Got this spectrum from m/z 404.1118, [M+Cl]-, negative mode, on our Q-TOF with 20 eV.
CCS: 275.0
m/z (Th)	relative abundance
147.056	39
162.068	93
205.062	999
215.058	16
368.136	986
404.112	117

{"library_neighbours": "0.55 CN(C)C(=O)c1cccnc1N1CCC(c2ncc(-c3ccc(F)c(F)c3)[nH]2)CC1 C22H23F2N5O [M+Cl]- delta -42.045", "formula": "C18H19N5O4", "smiles": "Cn1nc(-c2ccco2)cc1NC(=O)NCc1cccc(OCC(N)=O)c1"}
